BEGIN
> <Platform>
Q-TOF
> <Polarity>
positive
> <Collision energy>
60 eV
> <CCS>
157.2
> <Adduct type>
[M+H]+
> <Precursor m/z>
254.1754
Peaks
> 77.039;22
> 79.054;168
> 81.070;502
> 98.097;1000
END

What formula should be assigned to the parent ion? C14H24NO3+
Neutral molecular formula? C14H23NO3
Unsaturation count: 4
Deduced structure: CCOC(=O)C1(NC(=O)C2CCC2)CCCCC1
Proposed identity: ethyl 1-cyclobutaneamidocyclohexane-1-carboxylate
